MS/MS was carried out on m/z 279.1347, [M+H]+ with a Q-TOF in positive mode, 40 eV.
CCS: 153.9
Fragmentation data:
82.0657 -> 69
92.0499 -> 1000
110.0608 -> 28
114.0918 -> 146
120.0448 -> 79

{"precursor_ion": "C14H19N2O4+", "fragments": "120.0448 C7H6NO+, 114.0918 C6H12NO+, 92.0499 C6H6N+", "formula": "C14H18N2O4", "rdbe": "7", "groups": "carboxylic acid, amide, methoxy, pyridine, pyrrolidine", "smiles": "COCC1(C(=O)O)CCCN1C(=O)c1ncccc1C"}
